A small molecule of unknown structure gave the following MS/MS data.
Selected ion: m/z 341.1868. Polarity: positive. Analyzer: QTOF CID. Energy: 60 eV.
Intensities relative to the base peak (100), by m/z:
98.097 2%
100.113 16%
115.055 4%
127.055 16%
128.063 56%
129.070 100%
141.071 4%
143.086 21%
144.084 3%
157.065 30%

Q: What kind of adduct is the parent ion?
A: [M+H]+
Q: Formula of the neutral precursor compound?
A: C20H24N2O3
Q: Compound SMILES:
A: O=C(CN1C(=O)CC2(CCc3ccccc32)C1=O)N1CCCCCC1
